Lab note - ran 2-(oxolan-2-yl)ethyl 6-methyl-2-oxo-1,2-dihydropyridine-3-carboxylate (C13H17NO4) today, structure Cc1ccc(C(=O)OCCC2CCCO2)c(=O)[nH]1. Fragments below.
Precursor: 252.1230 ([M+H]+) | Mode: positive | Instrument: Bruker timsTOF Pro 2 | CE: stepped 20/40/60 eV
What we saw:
+++ (over 30%): m/z 81.070; 136.040
++ (5 to 30%): m/z 79.054; 80.049; 99.081; 108.045; 154.050
+ (up to 5%): m/z 71.049; 77.039; 252.123
Ion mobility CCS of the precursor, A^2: 153.4
